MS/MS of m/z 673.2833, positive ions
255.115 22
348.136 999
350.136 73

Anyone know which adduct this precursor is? [2M+Na]+
Determine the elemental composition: C15H23N3O3S
Instrument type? Bruker timsTOF Pro 2
Which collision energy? 40 eV
Collision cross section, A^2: 250.4
